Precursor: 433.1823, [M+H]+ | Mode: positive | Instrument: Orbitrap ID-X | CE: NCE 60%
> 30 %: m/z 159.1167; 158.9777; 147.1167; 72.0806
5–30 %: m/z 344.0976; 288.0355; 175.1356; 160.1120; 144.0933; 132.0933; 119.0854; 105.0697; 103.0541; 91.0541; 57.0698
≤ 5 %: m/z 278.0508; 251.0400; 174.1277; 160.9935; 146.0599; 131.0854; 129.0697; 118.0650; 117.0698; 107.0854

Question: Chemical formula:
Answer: C22H29ClN4OS
Question: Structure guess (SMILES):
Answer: CSc1ncc(Cl)c(C(=O)NCC(c2ccc(C(C)(C)C)cc2)N2CCCC2)n1
